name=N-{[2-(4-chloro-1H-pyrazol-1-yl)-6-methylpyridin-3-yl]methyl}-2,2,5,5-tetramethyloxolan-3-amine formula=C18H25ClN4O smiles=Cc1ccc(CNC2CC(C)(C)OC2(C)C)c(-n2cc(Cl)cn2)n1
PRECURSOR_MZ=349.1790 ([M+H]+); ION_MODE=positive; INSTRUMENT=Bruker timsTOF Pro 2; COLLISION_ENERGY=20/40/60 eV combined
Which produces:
mz=206.049 I=100 ann=C10H9ClN3+
mz=293.117 I=47 ann=C14H18ClN4O+
mz=170.072 I=26 ann=C10H8N3+
mz=349.180 I=24 ann=C18H26ClN4O+
mz=179.038 I=17
mz=171.079 I=15
mz=143.061 I=11
mz=116.050 I=6 ann=C8H6N+
mz=132.069 I=5 ann=C8H8N2+
mz=145.076 I=4 ann=C9H9N2+
mz=205.041 I=3
mz=275.106 I=3 ann=C14H16ClN4+
mz=142.055 I=2
